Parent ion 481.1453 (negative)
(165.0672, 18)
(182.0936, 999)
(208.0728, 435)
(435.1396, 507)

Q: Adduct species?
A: [M+HCOO]-
Q: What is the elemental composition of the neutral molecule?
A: C19H19F3N6O3
Q: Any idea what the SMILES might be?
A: O=C1NC(=O)C2(CCCC2CNC(=O)Nc2ccn(-c3cccc(C(F)(F)F)c3)n2)N1
Q: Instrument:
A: Orbitrap ID-X
Q: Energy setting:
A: NCE 15%
